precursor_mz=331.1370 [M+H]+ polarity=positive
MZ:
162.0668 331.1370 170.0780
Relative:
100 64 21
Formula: C17H16F2N4O
Fragments: 170.0780 C9H10F2N+, 162.0668 C8H8N3O+
Smiles: O=C(Nc1cnc(C2CC2)nc1)N1CCc2c(F)ccc(F)c2C1
Name: N-(2-cyclopropylpyrimidin-5-yl)-5,8-difluoro-1,2,3,4-tetrahydroisoquinoline-2-carboxamide
Instrument: Bruker timsTOF Pro 2
Collision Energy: 20 eV
Ccs: 183.2
